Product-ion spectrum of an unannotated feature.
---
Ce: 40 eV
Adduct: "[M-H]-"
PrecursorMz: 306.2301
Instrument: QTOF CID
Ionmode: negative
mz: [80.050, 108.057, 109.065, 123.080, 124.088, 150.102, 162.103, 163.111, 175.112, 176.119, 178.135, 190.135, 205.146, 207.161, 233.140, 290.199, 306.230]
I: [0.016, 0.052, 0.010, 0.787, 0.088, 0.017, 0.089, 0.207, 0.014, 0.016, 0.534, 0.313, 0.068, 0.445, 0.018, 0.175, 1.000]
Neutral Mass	307.2372
Precursor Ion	C16H28N5O-
Fragments	290.199 C15H24N5O-; 207.161 C11H19N4-; 190.135 C11H16N3-; 178.135 C10H16N3-; 162.103 C9H12N3-
Formula	C16H29N5O
Rdbe	5
Groups	urea, piperidine
Smiles	CC(C)c1nc(CC2CCN(C(=O)N(C)C(C)C)CC2)n[nH]1
